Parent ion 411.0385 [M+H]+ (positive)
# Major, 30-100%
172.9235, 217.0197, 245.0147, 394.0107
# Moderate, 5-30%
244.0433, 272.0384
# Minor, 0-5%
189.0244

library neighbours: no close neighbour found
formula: C17H19BrN2O3S
rdbe: 9
smiles: CCCC1CCc2c(sc(NC(=O)c3ccc(Br)o3)c2C(N)=O)C1
instrument: Orbitrap ID-X
collision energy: stepped or merged NCE 15/20/60
